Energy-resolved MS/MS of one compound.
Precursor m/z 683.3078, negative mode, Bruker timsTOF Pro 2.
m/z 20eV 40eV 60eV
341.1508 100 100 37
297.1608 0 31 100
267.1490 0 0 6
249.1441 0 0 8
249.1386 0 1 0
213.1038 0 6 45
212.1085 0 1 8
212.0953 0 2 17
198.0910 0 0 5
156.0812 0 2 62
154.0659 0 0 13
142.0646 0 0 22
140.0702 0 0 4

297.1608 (C18H21N2O2-) becomes the base peak at high energy, while 341.1508 (C19H21N2O4-) holds that role at low energy.
{"adduct": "[2M-H]-", "formula": "C19H22N2O4", "smiles": "Cn1c(C(=O)N(CC(=O)O)C2CCOCC2)ccc1-c1ccccc1", "name": "2-[1-(1-methyl-5-phenyl-1H-pyrrol-2-yl)-N-(oxan-4-yl)formamido]acetic acid"}
